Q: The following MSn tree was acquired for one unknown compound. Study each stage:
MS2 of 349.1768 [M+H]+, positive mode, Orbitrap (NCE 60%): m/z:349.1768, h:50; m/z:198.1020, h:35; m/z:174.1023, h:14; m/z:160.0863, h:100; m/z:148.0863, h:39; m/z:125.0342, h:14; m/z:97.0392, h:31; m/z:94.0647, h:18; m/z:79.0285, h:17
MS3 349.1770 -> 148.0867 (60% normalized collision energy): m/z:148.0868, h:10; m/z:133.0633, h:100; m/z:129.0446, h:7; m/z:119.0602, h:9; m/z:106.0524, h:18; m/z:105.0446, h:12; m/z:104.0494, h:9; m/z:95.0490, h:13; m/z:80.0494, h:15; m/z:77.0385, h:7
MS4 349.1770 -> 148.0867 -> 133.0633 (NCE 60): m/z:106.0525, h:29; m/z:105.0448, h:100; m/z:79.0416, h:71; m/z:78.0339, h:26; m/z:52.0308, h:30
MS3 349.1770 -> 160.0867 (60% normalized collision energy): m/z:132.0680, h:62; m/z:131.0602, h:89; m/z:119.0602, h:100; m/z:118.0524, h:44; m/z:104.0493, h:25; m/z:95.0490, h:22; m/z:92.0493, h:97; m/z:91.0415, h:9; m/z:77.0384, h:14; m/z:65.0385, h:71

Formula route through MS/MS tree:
C19H21N6O+ -(C11H11N3O)-> C8H10N3+ -(CH3)-> C7H7N3+
C19H21N6O+ -(C10H11N3O)-> C9H10N3+
Q: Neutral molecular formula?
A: C19H20N6O
Q: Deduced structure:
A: Cn1c(N2CC3CN(C(=O)c4cnccn4)CC3C2)nc2ccccc21
Q: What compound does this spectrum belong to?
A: 1-methyl-2-[5-(pyrazine-2-carbonyl)-octahydropyrrolo[3,4-c]pyrrol-2-yl]-1H-1,3-benzodiazole
